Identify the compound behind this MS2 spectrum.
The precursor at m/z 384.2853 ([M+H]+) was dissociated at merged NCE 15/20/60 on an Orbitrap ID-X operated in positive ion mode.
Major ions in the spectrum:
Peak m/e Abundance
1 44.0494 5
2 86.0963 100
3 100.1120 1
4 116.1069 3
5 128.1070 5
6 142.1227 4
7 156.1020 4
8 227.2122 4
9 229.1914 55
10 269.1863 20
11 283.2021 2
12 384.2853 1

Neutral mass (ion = [M+H]+): 384.2853 - 1.0073 = 383.2780 Da.
With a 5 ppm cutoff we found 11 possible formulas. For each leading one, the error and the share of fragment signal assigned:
C20H37N3O4 -1.0 ppm, 100%
C14H38N7O3P +1.7 ppm, 88%
C13H37N9O2S -2.8 ppm, 98%
C13H34FN9O3 +3.0 ppm, 98%
The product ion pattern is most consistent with C20H37N3O4 (mass error -1.0 ppm, RDBE 4).
Explaining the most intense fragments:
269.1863 C14H25N2O3+, loss of C6H13NO
229.1914 C12H25N2O2+, loss of C8H13NO2
227.2122 C13H27N2O+, loss of C7H11NO3
156.1020 C8H14NO2+, loss of C12H24N2O2
142.1227 C8H16NO+, loss of C12H22N2O3
128.1070 C7H14NO+, loss of C13H24N2O3
86.0963 C5H12N+, loss of C15H26N2O4; leucine/isoleucine immonium
44.0494 C2H6N+, loss of C18H32N2O4
Fragment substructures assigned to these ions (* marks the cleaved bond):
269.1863 *C(=O)C(CC(C)C)NC(=O)C(CC(C)C)NC(C)=O
229.1914 *NC(CC(C)C)C(=O)NC(C=O)CCCC
156.1020 *C(=O)C(CC(C)C)NC(C)=O
128.1070 *C(CC(C)C)NC(C)=O
What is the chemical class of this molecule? Carboxylic acids and derivatives / Amino acids, peptides, and analogues
Structure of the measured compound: Calpain inhibitor I, C20H37N3O4, CCCCC(C=O)NC(=O)C(CC(C)C)NC(=O)C(CC(C)C)NC(C)=O.
